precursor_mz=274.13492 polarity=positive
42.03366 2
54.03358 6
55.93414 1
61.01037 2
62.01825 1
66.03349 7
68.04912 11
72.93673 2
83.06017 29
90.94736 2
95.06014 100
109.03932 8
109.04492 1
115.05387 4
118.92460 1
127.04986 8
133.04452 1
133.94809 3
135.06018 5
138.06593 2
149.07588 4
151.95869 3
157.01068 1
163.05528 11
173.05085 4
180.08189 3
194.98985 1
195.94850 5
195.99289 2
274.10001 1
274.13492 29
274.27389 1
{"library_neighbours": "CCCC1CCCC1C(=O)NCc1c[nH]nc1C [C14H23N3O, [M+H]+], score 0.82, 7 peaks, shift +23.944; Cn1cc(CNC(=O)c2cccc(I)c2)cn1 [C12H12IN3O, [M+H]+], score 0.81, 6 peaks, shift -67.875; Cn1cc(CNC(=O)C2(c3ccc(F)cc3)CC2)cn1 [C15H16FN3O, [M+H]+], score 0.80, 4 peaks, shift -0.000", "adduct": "[M+H]+", "candidate_formulas": "C15H16FN3O (-0.4 ppm), C7H20FN5O3S (+2.0 ppm), C18H15N3 (+3.8 ppm), C10H16F5N3 (+4.4 ppm); 7 CHNOPSFCl formulas within 5 ppm", "formula": "C15H16FN3O", "fragments": "163.05528 C10H8FO+; 135.06018 C9H8F+; 109.03932 C5H5N2O+; 95.06014 C5H7N2+; 83.06017 C4H7N2+; 68.04912 C4H6N+; 66.03349 C4H4N+; 54.03358 C3H4N+", "smiles": "Cc1[nH]ncc1CNC(=O)C1CC1c1ccc(F)cc1", "instrument": "Orbitrap ID-X", "collision_energy": "merged NCE 20/30/60"}
